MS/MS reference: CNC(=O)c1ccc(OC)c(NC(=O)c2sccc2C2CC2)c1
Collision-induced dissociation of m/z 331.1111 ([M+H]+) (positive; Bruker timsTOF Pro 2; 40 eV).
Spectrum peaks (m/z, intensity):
m/z 77.0389, intensità 3
m/z 79.0545, intensità 10
m/z 123.0272, intensità 100
m/z 125.0229, intensità 5
m/z 151.0220, intensità 24
m/z 244.0422, intensità 3
m/z 300.0684, intensità 2
